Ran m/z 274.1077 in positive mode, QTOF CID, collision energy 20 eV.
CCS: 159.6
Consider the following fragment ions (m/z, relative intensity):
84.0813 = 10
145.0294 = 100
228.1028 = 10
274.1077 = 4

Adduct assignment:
[M+H]+
Proposed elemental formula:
C15H15NO4
Assigned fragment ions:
228.1028 C14H14NO2+; 145.0294 C9H5O2+; 84.0813 C5H10N+
Signature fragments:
84.0813 = tetrahydropyridinium (piperidine type)
What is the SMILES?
O=C(O)C1CCCCN1C(=O)c1coc2ccccc12
Name:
1-(1-benzofuran-3-carbonyl)piperidine-2-carboxylic acid
